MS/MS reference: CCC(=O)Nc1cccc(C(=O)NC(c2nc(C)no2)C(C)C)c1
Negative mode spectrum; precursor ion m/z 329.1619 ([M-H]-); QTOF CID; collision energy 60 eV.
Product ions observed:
Dominant [over 30%]: 92.0512 [C6H6N-], 147.0678
Intermediate [5 to 30%]: 72.0466 [C3H6NO-], 90.0351 [C6H4N-], 110.0353 [C4H4N3O-], 117.0436, 117.0465 [C7H5N2-], 130.0533 [C8H6N2-], 132.0453 [C8H6NO-], 148.0754 [C9H10NO-], 158.0487 [C9H6N2O-], 159.0430, 173.0720 [C10H9N2O-], 201.0695
Minor [up to 5%]: 173.0334, 217.0768
CCS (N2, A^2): 188.6
